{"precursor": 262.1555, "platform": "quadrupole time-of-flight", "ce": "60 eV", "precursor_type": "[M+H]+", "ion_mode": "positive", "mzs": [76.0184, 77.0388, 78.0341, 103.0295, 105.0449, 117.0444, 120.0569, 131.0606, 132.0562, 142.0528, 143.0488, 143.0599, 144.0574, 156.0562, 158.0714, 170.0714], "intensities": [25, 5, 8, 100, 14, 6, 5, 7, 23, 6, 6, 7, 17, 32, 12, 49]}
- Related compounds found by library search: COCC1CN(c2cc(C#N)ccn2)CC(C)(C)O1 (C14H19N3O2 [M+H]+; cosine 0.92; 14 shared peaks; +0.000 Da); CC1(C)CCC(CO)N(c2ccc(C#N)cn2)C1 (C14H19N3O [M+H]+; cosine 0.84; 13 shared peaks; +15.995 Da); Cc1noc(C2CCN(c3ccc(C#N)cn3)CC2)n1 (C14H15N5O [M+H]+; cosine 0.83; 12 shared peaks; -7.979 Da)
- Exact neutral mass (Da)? 261.1477
- Anyone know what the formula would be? C14H19N3O2
- Formula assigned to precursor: C14H20N3O2+
- Identify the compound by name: 6-[6-(methoxymethyl)-2,2-dimethylmorpholin-4-yl]pyridine-2-carbonitrile
- Structure, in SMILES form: COCC1CN(c2cccc(C#N)n2)CC(C)(C)O1
